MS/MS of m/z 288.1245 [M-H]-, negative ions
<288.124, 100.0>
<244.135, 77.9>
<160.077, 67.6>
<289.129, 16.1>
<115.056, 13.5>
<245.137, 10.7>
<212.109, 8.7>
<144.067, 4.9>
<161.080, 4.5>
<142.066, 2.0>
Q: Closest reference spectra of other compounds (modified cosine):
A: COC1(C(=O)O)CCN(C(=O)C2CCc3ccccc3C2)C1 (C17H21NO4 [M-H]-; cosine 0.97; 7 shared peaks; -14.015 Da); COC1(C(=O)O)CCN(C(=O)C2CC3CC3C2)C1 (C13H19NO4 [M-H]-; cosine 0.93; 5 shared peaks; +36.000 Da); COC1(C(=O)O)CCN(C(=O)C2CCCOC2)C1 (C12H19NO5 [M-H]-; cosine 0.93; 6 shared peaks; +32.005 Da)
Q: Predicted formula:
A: C16H19NO4
Q: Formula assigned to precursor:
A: C16H18NO4-
Q: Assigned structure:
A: COC1(C(=O)O)CCN(C(=O)C2Cc3ccccc3C2)C1
Q: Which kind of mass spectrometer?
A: Bruker timsTOF Pro 2
Q: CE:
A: stepped 20/40/60 eV
Q: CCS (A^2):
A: 175.7
